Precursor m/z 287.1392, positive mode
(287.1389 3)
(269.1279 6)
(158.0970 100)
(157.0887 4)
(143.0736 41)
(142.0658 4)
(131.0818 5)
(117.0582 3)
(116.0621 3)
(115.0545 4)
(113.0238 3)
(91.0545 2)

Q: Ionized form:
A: [M+H]+
Q: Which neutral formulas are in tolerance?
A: C16H18N2O3 (+0.6 ppm), C14H15FN6 (-8.0 ppm), C12H24ClFO4 (-9.8 ppm); 31 CHNOPSFCl formulas within 10 ppm
Q: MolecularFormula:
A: C16H18N2O3
Q: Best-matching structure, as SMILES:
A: Cc1ccc2c(CCNC(=O)C3CC3C(=O)O)c[nH]c2c1
Q: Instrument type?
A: Bruker timsTOF Pro 2
Q: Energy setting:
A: 20/40/60 eV combined
Q: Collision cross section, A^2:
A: 166.8
